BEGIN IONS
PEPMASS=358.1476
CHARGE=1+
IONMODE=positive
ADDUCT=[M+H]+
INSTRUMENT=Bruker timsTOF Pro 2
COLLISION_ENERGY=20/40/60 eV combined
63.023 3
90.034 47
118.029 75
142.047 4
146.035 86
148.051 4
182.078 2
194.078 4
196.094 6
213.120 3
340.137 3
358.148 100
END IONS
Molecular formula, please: C18H17F2N5O
Anyone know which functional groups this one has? amide, aniline nitrogen, benzene ring, pyrrolidine, aryl fluoride
Inferred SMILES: c12cc(C(=O)NCC3CCN(c4ccc(F)c(F)c4)C3)ccc1[nH]nn2
